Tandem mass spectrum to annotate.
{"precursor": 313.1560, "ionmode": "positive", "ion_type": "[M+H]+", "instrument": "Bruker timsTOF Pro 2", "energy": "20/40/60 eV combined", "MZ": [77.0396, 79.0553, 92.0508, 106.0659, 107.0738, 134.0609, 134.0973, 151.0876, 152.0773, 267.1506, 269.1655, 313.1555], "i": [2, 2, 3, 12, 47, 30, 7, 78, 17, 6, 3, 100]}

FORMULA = C18H20N2O3
SMILES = CCC(NC(=O)Cc1ccc(C)nc1)(C(=O)O)c1ccccc1
